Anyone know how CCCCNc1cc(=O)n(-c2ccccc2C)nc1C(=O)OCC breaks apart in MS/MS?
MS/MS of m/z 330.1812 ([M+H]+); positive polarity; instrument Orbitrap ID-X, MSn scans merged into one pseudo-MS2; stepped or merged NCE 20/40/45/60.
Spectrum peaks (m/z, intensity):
+ (≤ 5 %): [55.0541 [C4H7+]; 57.0697 [C4H9+]; 72.0805 [C4H10N+]; 93.0571; 141.1021; 144.0805; 151.0864 [C8H11N2O+]; 187.0865 [C11H11N2O+]; 241.1335 [C15H17N2O+]; 302.1500 [C16H20N3O3+]]
++ (5–30 %): [65.0384; 68.0128; 70.0285; 85.0394; 91.0541 [C7H7+]; 108.0806; 118.0649; 124.0755; 258.1600 [C15H20N3O+]]
+++ (> 30 %): [330.1808 [C18H24N3O3+]]
